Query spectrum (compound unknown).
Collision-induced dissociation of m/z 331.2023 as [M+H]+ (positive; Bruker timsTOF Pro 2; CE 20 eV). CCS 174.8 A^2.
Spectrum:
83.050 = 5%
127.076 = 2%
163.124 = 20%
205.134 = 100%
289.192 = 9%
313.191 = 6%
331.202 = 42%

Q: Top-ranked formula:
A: C19H26N2O3
Q: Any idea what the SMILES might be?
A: CC(=O)N1CC(C)CN(C(=O)CC2CCOCC2)c2ccccc21
